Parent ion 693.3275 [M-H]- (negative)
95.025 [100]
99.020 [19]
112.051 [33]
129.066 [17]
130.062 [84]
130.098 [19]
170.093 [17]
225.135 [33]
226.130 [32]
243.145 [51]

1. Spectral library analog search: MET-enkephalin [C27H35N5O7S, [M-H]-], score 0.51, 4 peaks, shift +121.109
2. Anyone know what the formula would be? C33H43FN10O6
3. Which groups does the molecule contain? amide, alcohol, primary amine, guanidine, benzene ring, indole, pyrrolidine
4. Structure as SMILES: NC(=O)C(Cc1c[nH]c2ccccc12)NC(=O)CNC(=O)C(CCCN=C(N)N)NC(=O)C1CC(O)CN1C(=O)C(N)Cc1ccc(F)cc1
5. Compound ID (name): Nemifitide
6. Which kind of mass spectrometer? Orbitrap ID-X
7. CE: NCE 60
